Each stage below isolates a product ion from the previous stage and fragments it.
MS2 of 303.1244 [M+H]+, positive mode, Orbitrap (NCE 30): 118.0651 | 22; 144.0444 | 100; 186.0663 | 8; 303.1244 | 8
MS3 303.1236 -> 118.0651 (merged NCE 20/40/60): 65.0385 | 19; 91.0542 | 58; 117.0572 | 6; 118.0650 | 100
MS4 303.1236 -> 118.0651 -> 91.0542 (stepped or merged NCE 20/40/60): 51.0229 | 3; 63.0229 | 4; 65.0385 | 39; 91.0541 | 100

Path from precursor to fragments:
C18H15N4O+ -(C10H7N3O)-> C8H8N+ -(CHN)-> C7H7+
{"formula": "C18H14N4O", "smiles": "c1ccccc1-c1[nH]ncc1NC(=O)c1ccc2[nH]ccc2c1"}
